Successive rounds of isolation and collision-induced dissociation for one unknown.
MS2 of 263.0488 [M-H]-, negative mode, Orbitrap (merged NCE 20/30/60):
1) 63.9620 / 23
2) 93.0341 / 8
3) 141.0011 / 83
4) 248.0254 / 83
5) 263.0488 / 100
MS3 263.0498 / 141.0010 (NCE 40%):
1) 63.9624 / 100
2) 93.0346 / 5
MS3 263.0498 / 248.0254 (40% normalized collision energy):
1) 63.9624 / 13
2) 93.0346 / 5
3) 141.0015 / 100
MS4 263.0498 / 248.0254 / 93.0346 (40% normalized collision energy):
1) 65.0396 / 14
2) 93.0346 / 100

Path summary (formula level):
C12H11N2O3S-, minus C6H6N2O gives C6H5O2S-
C12H11N2O3S-, minus CH3 gives C11H8N2O3S-, minus C5H3N2O2S gives C6H5O-
Best-fit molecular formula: C12H12N2O3S. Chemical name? N-(6-methoxy-3-pyridinyl)benzenesulfonamide. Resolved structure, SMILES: COc1ccc(NS(=O)(=O)c2ccccc2)cn1.
